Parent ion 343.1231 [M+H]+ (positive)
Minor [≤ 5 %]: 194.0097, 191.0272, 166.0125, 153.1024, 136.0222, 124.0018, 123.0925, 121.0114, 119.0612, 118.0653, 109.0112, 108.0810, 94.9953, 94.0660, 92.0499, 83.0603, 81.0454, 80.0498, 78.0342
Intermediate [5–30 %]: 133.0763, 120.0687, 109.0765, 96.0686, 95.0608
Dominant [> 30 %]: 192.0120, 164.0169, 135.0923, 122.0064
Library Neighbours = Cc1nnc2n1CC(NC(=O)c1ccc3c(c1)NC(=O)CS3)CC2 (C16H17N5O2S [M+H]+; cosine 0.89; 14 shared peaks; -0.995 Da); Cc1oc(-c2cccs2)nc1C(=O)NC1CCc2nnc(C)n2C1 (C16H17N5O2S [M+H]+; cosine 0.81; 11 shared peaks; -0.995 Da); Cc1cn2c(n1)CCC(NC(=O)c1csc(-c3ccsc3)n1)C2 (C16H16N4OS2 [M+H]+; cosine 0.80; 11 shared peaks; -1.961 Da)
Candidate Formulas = C17H18N4O2S (+2.3 ppm), C14H22ClF3N2S (+4.1 ppm), C10H18F3N6O2P (-6.6 ppm), C10H15FN10OS (+6.8 ppm); 79 CHNOPSFCl formulas within 10 ppm
Formula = C17H18N4O2S
Fragments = 192.0120 C9H6NO2S+, 164.0169 C8H6NOS+, 135.0923 C8H11N2+, 133.0763 C8H9N2+, 122.0064 C6H4NS+, 120.0687 C7H8N2+, 96.0686 C5H8N2+, 95.0608 C5H7N2+
Groups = amide, lactam, thioether, benzene ring, imidazole
Smiles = Cc1cn2c(n1)CCC(NC(=O)c1ccc3c(c1)NC(=O)CS3)C2
Instrument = Bruker timsTOF Pro 2
Collision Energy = 60 eV
Ccs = 188.5
